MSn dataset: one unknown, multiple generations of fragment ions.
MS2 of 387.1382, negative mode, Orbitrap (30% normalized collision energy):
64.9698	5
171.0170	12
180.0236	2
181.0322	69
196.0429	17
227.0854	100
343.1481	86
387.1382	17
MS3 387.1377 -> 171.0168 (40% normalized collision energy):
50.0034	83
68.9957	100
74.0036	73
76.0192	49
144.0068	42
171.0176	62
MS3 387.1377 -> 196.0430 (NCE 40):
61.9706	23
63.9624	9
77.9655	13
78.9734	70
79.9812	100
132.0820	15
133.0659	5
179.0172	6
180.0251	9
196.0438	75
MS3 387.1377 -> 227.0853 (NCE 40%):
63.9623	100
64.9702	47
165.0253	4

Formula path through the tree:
C20H23N2O4S- -(C11H13NO2)-> C9H10NO2S-
C20H23N2O4S- -(C10H8O2)-> C10H15N2O2S-
Adduct	[M-H]-
Formula	C20H24N2O4S
Smiles	CN(C)C(CNS(=O)(=O)c1cc(C(=O)O)cc2c1CCC2)c1ccccc1
